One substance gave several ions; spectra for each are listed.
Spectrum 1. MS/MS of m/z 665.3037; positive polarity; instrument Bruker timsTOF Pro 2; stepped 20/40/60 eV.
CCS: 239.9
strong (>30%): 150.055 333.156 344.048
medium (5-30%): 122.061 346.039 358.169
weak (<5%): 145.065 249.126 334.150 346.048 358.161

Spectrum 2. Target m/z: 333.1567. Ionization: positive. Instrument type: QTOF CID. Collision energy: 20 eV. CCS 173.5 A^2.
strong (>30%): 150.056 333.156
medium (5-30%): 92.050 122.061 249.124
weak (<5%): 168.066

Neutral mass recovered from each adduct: 332.1482 from 665.3037 as [2M+H]+; 332.1494 from 333.1567 as [M+H]+.
- Molecular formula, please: C16H20N4O4
- Top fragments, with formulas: from the [2M+H]+ precursor, 333.156 C16H21N4O4+; 150.055 C8H8NO2+; 122.061 C7H8NO+
- Top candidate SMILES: COc1cc(C)cnc1C(=O)N1CC(OC)CC1c1nc(C)no1
